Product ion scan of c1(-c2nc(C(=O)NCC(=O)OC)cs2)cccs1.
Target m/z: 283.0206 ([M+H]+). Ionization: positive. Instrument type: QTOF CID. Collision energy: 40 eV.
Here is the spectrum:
122.0068 77
138.9676 3
165.9786 35 C7H4NS2+
193.9737 100 C8H4NOS2+
207.0046 4 C9H7N2S2+
211.9843 4
